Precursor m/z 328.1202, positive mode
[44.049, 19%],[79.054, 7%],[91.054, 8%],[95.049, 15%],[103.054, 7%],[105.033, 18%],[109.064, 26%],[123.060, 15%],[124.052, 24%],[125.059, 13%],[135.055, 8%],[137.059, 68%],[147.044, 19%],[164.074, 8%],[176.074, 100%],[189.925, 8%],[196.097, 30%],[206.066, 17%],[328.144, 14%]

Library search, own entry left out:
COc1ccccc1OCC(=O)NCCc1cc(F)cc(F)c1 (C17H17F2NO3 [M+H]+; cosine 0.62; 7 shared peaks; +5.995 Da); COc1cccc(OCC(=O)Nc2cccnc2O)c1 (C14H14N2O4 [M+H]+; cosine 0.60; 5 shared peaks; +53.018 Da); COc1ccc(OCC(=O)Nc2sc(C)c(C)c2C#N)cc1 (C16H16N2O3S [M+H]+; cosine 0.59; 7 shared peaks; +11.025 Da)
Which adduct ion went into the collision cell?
[M+H]+
Neutral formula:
C15H21NO5S
Write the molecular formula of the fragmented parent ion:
C15H22NO5S+
Which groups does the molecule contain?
amide, sulfone, methoxy, benzene ring
Enter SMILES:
COc1ccc(OCC(=O)N(C)C2(C)CCS(=O)(=O)C2)cc1
MS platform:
Orbitrap ID-X
Energy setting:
NCE 20/30/60 merged
